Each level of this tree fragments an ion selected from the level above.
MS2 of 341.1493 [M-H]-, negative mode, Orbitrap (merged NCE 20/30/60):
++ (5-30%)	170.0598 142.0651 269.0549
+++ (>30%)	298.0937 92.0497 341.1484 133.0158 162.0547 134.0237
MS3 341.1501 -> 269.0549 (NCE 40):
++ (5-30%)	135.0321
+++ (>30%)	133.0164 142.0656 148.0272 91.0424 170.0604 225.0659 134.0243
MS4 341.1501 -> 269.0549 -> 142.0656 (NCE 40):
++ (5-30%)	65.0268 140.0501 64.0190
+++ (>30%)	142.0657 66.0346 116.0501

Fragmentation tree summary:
C19H21N2O4- -(C5H12)-> C14H9N2O4- -(C4HNO4)-> C10H8N-
1. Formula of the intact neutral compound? C19H22N2O4
2. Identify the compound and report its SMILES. CCOc1cc(C=NNc2ccccc2C(=O)O)ccc1OC(C)C
3. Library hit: 2-((2E)-2-((3-ethoxy-4-propan-2-yloxyphenyl)methylidene)hydrazinyl)benzoic acid
